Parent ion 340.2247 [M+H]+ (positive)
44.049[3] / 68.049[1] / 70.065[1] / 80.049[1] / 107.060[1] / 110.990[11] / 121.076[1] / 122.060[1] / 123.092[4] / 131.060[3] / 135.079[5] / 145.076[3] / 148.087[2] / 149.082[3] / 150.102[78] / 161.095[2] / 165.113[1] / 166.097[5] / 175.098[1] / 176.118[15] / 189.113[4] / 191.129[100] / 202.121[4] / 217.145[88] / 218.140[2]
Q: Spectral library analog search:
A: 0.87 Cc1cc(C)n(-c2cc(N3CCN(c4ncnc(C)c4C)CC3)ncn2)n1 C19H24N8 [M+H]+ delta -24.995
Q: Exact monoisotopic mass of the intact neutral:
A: 339.2171
Q: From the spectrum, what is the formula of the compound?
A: C18H25N7
Q: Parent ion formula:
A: C18H26N7+
Q: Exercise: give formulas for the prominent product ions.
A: 217.145 C12H17N4+, 202.121 C11H14N4+, 191.129 C10H15N4+, 189.113 C10H13N4+, 176.118 C10H14N3+, 150.102 C8H12N3+, 145.076 C9H9N2+, 135.079 C7H9N3+
Q: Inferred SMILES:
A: CCc1cc(N2CCN(c3nccc(N4CCCC4)n3)CC2)ncn1
Q: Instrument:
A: Orbitrap ID-X
Q: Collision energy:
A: NCE 60%
